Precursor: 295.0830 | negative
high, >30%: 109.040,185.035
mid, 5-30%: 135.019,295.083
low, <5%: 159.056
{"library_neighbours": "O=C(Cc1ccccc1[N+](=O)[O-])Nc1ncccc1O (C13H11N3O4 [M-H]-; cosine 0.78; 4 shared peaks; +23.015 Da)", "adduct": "[M-H]-", "neutral_mass": "296.0909", "formula": "C15H12N4O3", "precursor_ion": "C15H11N4O3-", "smiles": "O=c1[nH]nc(CC(=O)Nc2ccc[nH]c2=O)c2ccccc12", "instrument": "Orbitrap ID-X", "collision_energy": "NCE 20%"}
